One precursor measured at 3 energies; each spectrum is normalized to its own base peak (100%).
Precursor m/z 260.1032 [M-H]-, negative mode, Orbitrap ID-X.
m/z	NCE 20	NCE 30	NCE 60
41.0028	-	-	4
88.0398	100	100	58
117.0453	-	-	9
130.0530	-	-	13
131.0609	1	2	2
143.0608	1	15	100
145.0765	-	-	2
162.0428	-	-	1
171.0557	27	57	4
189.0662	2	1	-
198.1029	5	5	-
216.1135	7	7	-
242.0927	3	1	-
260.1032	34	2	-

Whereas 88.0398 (C3H6NO2-) is the most intense fragment under gentle conditions, 143.0608 (C9H7N2-) prevails under harsh ones.
Q: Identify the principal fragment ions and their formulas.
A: 171.0557 C10H7N2O-, 143.0608 C9H7N2-, 130.0530 C8H6N2-, 88.0398 C3H6NO2-
Q: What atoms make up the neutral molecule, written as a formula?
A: C13H15N3O3
Q: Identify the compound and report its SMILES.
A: CC(NC(=O)CCc1nc2ccccc2[nH]1)C(=O)O
